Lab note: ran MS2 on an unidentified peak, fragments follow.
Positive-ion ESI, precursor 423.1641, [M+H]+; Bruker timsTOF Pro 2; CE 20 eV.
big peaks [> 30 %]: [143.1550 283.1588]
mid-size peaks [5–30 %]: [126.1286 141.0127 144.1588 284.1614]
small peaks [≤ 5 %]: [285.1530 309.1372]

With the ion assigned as [M+H]+, the free molecule has mass 423.1641 - 1.0073 = 422.1568.
192 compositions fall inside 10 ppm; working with C18H26N6O2S2 (+2.3 ppm; RDBE 9).
Annotated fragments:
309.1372 C14H21N4O2S+, loss of C4H6N2S
283.1588 C13H23N4OS+, loss of C5H4N2OS
143.1550 C8H19N2+, loss of C10H8N4O2S2
141.0127 C5H5N2OS+, loss of C13H22N4OS
126.1286 C8H16N+, loss of C10H11N5O2S2
Candidate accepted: Cc1cnc(NC(=O)NCC2CCCC(CNC(=O)Nc3ncc(C)s3)C2)s1, C18H26N6O2S2.
